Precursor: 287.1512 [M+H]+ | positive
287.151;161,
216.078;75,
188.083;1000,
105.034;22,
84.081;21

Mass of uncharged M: 286.1430
From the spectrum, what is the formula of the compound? C15H18N4O2
Detected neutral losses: C4H9N (pyrrolidine) to 216.078
rdbe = 9
Deduced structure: CN(CC(=O)N1CCCC1)c1noc(-c2ccccc2)n1
Which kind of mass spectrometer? Bruker timsTOF Pro 2
Collision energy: 20 eV
CCS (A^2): 166.8
